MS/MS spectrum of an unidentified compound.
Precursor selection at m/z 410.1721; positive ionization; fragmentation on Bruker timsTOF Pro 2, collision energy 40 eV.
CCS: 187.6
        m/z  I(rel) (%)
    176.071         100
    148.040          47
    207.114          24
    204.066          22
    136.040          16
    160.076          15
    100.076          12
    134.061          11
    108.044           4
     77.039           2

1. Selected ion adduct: [M+H]+
2. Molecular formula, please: C22H23N3O5
3. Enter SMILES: CN(C)C(=O)C1CN(C(=O)CCCn2c(=O)oc3ccccc32)c2ccccc2O1
